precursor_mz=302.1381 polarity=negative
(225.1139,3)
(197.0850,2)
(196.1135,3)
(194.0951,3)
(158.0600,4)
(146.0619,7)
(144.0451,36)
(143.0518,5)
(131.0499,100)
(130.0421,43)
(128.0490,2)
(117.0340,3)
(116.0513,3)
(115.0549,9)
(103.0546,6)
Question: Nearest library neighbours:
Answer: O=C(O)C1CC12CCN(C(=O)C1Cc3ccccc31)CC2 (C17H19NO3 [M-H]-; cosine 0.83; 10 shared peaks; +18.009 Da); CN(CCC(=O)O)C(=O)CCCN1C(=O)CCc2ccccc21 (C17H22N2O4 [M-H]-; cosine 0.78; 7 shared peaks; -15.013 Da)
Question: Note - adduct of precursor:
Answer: [M-H]-
Question: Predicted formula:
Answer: C17H21NO4
Question: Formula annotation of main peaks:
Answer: 144.0451 C9H6NO-; 131.0499 C9H7O-; 130.0421 C9H6O-
Question: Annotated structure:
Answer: COCC1(C(=O)O)CCCN(C(=O)C2Cc3ccccc32)C1
Question: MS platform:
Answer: Bruker timsTOF Pro 2
Question: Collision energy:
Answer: 60 eV
Question: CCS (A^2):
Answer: 187.6
